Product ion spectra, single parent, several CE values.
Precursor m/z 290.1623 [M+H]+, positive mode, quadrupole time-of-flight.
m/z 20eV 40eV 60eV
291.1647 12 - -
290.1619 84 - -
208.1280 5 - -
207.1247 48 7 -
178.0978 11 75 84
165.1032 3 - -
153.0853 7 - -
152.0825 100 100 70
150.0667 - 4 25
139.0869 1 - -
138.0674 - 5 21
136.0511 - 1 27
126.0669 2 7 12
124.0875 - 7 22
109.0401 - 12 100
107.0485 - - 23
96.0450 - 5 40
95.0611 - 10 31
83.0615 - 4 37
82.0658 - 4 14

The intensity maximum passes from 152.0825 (C7H10N3O+) at low energy to 109.0401 (C5H5N2O+) at high energy.
FORMULA: C14H19N5O2
SMILES: COc1ccnc(N2CCN(Cc3cc(C)on3)CC2)n1
